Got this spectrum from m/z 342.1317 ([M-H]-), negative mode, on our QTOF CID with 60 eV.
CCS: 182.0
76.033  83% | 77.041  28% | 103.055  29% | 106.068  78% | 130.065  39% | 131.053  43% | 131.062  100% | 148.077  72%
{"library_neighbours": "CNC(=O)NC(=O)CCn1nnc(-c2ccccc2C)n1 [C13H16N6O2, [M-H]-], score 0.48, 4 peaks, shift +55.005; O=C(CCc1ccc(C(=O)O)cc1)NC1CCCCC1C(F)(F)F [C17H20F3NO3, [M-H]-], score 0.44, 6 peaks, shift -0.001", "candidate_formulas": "C17H20F3NO3 (-1.6 ppm), C9H22ClN7O5 (+5.5 ppm), C14H24ClF2NO4 (+8.1 ppm); 56 CHNOPSFCl formulas within 10 ppm", "formula": "C17H20F3NO3", "smiles": "C1CCC(NC(=O)CCc2ccc(C(=O)O)cc2)CC1C(F)(F)F"}
